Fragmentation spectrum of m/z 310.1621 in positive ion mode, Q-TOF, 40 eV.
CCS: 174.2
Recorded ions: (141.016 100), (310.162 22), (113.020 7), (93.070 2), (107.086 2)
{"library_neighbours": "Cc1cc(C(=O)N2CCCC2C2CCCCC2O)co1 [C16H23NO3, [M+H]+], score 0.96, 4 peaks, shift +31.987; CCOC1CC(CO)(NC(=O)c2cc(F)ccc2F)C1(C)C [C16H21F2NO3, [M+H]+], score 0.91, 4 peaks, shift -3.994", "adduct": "[M+H]+", "neutral_mass": "309.1540", "candidate_formulas": "C12H27N3O2S2 (+1.1 ppm), C17H21F2NO2 (+2.5 ppm), C14H25F2NO2S (-8.4 ppm), C16H23NO5 (-9.1 ppm); 24 CHNOPSFCl formulas within 10 ppm", "formula": "C17H21F2NO2", "fragments": "141.016 C7H3F2O+, 113.020 C6H3F2+", "groups": "amide; alcohol; benzene ring; piperidine; aryl fluoride", "smiles": "O=C(c1ccc(F)c(F)c1)N1CCC2(CCC(O)CC2)CC1", "name": "3-(3,4-difluorobenzoyl)-3-azaspiro[5.5]undecan-9-ol"}
